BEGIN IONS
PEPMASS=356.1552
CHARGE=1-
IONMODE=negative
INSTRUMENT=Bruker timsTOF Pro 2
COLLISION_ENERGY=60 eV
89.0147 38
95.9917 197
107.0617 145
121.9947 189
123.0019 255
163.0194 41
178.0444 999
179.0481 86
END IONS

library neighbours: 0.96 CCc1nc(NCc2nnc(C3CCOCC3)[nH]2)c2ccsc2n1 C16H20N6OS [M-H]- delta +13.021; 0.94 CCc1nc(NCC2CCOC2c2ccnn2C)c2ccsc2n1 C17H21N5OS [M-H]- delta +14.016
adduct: [M-H]-
formula: C18H23N5OS
precursor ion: C18H22N5OS-
fragments: 178.0444 C8H8N3S-, 107.0617 C6H7N2-, 89.0147 C5HN2-
smiles: CCc1nc(NCC2CCOC2c2ccnn2CC)c2ccsc2n1
